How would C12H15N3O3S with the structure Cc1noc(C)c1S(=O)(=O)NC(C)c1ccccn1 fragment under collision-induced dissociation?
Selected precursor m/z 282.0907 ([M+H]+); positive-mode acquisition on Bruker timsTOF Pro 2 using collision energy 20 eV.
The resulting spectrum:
(106.0652) 100 = C7H8N+
(185.0387) 13 = C7H9N2O2S+
(282.0911) 28 = C12H16N3O3S+
CCS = 159.5
